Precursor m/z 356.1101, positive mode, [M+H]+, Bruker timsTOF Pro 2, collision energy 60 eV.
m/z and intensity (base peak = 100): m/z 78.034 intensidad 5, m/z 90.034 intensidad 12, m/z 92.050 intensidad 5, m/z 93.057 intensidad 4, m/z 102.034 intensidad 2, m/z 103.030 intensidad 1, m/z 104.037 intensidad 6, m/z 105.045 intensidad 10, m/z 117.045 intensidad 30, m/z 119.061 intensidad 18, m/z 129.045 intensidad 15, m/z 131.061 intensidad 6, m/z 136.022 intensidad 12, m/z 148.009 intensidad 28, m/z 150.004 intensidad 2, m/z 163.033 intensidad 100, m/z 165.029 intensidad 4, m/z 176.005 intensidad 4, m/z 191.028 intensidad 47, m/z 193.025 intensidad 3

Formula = C15H21N3O3S2
Smiles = CSc1nc(C(=O)NCCS(=O)(=O)C(C)(C)C)c2ccccn12
